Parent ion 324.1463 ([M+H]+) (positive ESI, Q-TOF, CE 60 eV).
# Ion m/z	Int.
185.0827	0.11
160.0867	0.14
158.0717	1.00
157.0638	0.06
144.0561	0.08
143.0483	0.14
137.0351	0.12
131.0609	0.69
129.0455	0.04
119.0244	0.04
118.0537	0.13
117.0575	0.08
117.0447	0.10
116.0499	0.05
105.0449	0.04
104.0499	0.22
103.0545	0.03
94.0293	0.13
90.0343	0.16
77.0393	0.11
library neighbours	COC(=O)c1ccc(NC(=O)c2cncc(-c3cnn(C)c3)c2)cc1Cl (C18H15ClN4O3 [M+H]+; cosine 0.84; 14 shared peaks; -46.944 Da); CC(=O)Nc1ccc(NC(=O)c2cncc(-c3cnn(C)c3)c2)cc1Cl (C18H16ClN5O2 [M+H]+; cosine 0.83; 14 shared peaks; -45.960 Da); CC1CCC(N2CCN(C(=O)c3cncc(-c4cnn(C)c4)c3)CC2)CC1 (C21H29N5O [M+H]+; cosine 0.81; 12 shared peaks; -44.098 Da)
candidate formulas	C17H17N5O2 (+2.5 ppm), C13H25NO6S (-3.8 ppm), C9H22ClN9S (-5.3 ppm); 35 CHNOPSFCl formulas within 10 ppm
formula	C17H17N5O2
precursor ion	C17H18N5O2+
fragments	160.0867 C9H10N3+; 158.0717 C9H8N3+; 104.0499 C7H6N+; 94.0293 C5H4NO+; 90.0343 C6H4N+
smiles	CCOc1cccc(NC(=O)c2cncc(-c3cnn(C)c3)c2)n1
